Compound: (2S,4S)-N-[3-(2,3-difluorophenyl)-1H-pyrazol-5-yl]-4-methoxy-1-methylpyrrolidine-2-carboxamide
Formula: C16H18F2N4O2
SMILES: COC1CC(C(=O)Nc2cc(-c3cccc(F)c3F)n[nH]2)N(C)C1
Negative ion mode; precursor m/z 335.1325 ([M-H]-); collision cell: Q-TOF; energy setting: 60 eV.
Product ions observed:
ABUNDANT (30-100%) | 194.054 [C9H6F2N3-]; 220.033 [C10H4F2N3O-]
LESS ABUNDANT (5-30%) | 119.030; 113.020 [C6H3F2-]; 193.046; 204.038 [C10H4F2N3-]; 137.021
LOW ABUNDANCE (0-5%) | 93.015; 173.028; 132.026
Ion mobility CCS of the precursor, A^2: 181.7
